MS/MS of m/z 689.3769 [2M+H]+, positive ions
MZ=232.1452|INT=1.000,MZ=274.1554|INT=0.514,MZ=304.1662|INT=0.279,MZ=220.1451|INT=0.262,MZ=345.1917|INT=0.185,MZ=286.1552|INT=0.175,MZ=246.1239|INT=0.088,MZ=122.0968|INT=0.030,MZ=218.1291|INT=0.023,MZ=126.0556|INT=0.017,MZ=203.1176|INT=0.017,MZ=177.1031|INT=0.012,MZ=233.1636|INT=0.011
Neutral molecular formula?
C18H24N4O3
Which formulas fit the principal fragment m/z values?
345.1917 C18H25N4O3+, 286.1552 C16H20N3O2+, 274.1554 C15H20N3O2+, 232.1452 C13H18N3O+, 220.1451 C12H18N3O+
In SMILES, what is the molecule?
CC(=O)N1CC(C(=O)N2CC3CCCC3(c3nnc(C4CC4)o3)C2)C1
Which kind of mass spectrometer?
Bruker timsTOF Pro 2
Which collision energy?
60 eV
CCS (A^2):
253.6
